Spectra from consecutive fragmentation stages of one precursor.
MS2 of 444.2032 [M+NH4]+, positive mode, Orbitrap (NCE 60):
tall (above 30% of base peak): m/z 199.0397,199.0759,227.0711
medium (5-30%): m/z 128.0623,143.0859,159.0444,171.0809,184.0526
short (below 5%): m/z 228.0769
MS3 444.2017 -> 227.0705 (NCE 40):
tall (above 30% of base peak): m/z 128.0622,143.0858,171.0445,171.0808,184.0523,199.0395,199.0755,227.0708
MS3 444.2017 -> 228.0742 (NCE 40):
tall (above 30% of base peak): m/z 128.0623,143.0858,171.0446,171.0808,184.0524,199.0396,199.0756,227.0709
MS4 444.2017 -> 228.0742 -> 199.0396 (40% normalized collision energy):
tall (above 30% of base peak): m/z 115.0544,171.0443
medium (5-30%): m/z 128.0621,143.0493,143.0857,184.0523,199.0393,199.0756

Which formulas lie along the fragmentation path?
C24H30NO7+ -(C10H19NO4)-> C14H11O3+
- Best-fit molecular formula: C24H26O7
- Chemical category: Phenylpropanoids and polyketides > Coumarins and derivatives > Furanocoumarins
- 2D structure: CC=C(C)C(=O)OC1c2c(ccc3ccc(=O)oc23)OC1C(C)(C)OC(=O)C=C(C)C
- What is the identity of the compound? 3'-Angeloyloxy-4'-senecioyloxy-2',3'-dihydrooroselol
